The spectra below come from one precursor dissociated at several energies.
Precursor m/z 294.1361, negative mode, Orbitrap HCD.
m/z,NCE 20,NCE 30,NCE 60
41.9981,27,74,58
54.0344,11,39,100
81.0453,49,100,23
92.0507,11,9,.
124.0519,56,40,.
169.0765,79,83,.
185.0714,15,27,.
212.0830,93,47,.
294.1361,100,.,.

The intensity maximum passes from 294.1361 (C16H16N5O-) at low energy to 54.0344 (C3H4N-) at high energy.
ADDUCT	[M-H]-
FORMULA	C16H17N5O
SMILES	Cn1nccc1C(=O)NCCc1cnn(-c2ccccc2)c1
